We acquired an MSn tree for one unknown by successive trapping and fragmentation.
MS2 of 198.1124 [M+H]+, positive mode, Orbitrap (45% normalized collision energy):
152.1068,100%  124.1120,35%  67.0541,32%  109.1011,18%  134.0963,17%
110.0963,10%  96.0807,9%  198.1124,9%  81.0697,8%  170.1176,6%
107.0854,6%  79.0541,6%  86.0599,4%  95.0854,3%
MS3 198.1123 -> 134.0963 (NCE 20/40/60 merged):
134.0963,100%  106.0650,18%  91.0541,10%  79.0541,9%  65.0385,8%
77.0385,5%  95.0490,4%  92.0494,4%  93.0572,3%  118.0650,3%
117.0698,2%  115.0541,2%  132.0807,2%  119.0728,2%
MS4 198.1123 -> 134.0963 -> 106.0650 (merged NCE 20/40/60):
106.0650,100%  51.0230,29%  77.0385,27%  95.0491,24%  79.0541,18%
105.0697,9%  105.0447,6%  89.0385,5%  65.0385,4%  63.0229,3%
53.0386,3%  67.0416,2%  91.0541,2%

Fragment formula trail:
C10H16NO3+ -(CH4O3)-> C9H12N+ -(C2H4)-> C7H8N+
{"formula": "C10H15NO3", "smiles": "O=C1CCCCC2(C(=O)O)CCCN12"}
